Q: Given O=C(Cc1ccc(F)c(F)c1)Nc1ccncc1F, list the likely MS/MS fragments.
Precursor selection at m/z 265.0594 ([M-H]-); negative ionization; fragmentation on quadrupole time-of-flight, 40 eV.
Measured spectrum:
mz_values = [87.0235, 107.0298, 111.0363, 127.0365, 152.0316, 153.0151, 245.0526];
intensity_values = [11, 30, 12, 100, 18, 8, 10];
ion = ["C7H3-", "C7H4F-", "C5H4FN2-", "C7H5F2-", "C8H4F2N-", "", "C13H7F2N2O-"]
CCS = 155.1
